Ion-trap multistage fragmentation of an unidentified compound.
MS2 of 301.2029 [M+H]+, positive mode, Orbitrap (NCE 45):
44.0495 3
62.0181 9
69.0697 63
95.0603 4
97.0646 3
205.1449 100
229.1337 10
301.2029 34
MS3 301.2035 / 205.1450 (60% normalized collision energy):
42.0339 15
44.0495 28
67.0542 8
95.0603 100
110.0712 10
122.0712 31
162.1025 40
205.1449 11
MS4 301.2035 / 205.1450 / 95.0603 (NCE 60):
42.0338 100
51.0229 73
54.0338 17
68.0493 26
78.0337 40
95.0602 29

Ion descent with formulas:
C17H25N4O+, minus C6H8O gives C11H17N4+, minus C6H10N2 gives C5H7N2+
Q: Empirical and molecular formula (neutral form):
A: C17H24N4O
Q: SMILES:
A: Cc1cc(N2CC3CN(C(=O)C4CCCC4)CC3C2)ncn1
